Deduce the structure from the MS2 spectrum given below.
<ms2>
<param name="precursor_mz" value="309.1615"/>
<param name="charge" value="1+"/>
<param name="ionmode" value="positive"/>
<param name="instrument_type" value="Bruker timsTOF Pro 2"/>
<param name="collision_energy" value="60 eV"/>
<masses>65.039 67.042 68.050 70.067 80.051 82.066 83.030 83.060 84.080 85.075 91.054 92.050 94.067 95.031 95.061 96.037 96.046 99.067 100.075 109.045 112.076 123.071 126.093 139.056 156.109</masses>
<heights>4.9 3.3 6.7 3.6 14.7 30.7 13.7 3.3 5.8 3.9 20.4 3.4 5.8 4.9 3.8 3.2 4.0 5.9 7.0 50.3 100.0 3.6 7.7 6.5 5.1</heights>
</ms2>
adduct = [M+H]+
neutral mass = 308.1536
precursor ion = C16H22FN2O3+
fragments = 112.076 C6H10NO+; 109.045 C7H6F+; 82.066 C5H8N+
diagnostic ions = 109.045 = fluorobenzyl, 100.075 = methylene-morpholinium
formula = C16H21FN2O3
rdbe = 7
groups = amide, tertiary amine, benzene ring, morpholine, pyrrolidine, aryl fluoride
smiles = Cc1ccc(F)c(OCC(=O)N2CC3OCCN(C)C3C2)c1
